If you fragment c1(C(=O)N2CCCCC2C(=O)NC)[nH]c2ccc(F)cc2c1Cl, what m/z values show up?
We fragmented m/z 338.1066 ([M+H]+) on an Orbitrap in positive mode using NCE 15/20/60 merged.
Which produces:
> 84.0804;999
> 279.0696;453
> 307.0644;311
> 195.9961;62
> 56.0492;35
